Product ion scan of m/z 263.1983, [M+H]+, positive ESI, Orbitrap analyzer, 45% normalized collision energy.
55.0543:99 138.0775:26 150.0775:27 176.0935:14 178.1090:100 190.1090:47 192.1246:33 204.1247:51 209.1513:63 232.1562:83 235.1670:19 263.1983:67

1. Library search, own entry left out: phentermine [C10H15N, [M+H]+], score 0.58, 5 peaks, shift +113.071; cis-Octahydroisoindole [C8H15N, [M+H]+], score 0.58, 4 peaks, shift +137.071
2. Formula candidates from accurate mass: C15H25F3 (+0.7 ppm), C13H22N6 (+1.6 ppm), C10H23FN6O (-2.7 ppm)
3. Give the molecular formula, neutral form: C13H22N6
4. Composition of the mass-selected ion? C13H23N6+
5. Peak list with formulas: 232.1562 C12H18N5+; 209.1513 C9H17N6+; 204.1247 C10H14N5+; 192.1246 C9H14N5+; 190.1090 C9H12N5+; 178.1090 C8H12N5+; 150.0775 C6H8N5+; 55.0543 C4H7+
6. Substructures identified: secondary amine; pyrrolidine; pyrimidine
7. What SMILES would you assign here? C1CC(NC)CN1c1cc(NCC2CC2)nc(N)n1
8. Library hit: Adriforant
